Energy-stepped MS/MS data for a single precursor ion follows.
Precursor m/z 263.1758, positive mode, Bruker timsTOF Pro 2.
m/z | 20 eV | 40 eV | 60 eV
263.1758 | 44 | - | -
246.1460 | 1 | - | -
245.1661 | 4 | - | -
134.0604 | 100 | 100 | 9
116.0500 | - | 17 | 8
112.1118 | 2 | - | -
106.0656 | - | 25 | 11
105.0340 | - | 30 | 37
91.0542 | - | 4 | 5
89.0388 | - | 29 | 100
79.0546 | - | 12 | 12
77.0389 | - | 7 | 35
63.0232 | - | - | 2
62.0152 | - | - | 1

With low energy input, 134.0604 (C8H8NO+) is the prominent product ion; with high energy input, 89.0388 (C7H5+) is.
Adduct	[M+H]+
Formula	C15H22N2O2
Smiles	CC(O)C1CCN(C(=O)c2ccc(CN)cc2)CC1
